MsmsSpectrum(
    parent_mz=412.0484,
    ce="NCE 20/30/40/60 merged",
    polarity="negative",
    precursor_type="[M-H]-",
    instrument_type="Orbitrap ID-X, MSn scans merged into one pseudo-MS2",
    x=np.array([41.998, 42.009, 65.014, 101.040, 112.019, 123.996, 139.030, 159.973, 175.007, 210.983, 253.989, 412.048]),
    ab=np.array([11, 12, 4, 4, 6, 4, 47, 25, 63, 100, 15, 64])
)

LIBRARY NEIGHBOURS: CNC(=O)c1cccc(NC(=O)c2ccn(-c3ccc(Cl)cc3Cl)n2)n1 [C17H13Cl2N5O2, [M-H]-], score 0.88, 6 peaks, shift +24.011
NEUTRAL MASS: 413.0559
CANDIDATE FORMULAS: C17H13ClN7O2P (0.0 ppm), C18H13Cl2N7O (-0.5 ppm), C13H13Cl2F4N7 (+2.7 ppm), C11H19Cl2F2N3O7 (-2.7 ppm), C19H13FN3O5P (-4.9 ppm); 116 CHNOPSFCl formulas within 5 ppm
FORMULA: C18H13Cl2N7O
FRAGMENTS: 253.989 C10H6Cl2N3O-; 210.983 C9H5Cl2N2-; 175.007 C9H4ClN2-; 139.030 C9H3N2-; 41.998 CNO-
DIAGNOSTIC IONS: 41.998 = cyanate
SMILES: O=C(NC(c1ccccc1)c1nn[nH]n1)c1ccn(-c2ccc(Cl)cc2Cl)n1
